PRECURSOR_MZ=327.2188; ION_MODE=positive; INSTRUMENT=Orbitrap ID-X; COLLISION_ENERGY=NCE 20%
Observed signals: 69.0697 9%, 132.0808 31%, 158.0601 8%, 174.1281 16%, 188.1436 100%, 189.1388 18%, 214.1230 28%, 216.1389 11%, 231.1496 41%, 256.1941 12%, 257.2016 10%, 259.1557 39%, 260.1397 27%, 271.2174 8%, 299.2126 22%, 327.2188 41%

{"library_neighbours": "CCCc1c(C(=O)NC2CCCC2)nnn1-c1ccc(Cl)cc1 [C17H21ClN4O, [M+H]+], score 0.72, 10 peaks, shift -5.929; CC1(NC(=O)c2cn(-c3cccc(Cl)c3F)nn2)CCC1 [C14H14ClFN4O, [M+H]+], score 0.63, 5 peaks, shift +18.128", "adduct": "[M+H]+", "neutral_mass": "326.2107", "formula": "C19H26N4O", "precursor_ion": "C19H27N4O+", "fragments": "259.1557 C14H19N4O+; 69.0697 C5H9+", "smiles": "CCCCc1ccc(-n2nnc(C(=O)NC3CCCC3)c2C)cc1", "name": "1-(4-butylphenyl)-N-cyclopentyl-5-methyl-1H-1,2,3-triazole-4-carboxamide"}
